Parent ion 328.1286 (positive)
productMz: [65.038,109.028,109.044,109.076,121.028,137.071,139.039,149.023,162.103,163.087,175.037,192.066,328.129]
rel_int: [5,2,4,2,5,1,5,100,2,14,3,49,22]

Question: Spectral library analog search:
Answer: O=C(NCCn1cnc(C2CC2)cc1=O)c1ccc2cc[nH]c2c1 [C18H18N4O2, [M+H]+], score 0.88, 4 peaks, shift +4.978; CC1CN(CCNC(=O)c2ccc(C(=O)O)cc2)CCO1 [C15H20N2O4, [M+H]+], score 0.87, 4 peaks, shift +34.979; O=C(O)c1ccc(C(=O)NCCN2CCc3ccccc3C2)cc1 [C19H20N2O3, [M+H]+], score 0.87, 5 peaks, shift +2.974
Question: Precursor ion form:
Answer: [M+H]+
Question: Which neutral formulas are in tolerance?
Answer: C9H21N5O6S (+0.2 ppm), C17H17N3O4 (-1.8 ppm), C12H17F4N3O3 (+2.2 ppm), C9H19ClFN7O3 (-2.7 ppm), C12H20F3N3O2S (-4.6 ppm); 26 CHNOPSFCl formulas within 5 ppm
Question: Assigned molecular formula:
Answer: C17H17N3O4
Question: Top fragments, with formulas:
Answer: 192.066 C10H10NO3+, 163.087 C9H11N2O+, 149.023 C8H5O3+
Question: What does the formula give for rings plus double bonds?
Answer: 11
Question: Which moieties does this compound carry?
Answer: amide, benzene ring
Question: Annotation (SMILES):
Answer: O=C(NCCn1nc(C2CC2)ccc1=O)c1ccc2c(c1)OCO2
Question: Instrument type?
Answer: Orbitrap ID-X
Question: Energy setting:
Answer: stepped or merged NCE 20/30/60
